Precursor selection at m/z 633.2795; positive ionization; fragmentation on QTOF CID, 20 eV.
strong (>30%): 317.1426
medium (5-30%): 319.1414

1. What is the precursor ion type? [2M+H]+
2. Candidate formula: C16H20N4OS
3. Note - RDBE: 9
